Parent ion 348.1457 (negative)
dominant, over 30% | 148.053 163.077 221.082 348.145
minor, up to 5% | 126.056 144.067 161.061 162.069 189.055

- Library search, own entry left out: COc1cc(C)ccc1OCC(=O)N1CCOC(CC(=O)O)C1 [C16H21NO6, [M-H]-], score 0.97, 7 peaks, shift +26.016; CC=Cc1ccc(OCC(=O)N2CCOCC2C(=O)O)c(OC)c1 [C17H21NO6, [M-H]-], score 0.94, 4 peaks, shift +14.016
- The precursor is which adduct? [M-H]-
- What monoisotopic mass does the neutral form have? 349.1525
- From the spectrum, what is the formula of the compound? C18H23NO6
- Assign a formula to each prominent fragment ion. 221.082 C12H13O4-; 163.077 C10H11O2-; 148.053 C9H8O2-
- Enter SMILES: C(C(=O)O)C1CN(C(=O)COc2ccc(C=CC)cc2OC)CCO1
- Instrument: Bruker timsTOF Pro 2
- Collision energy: stepped 20/40/60 eV
- Collision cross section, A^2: 182.7
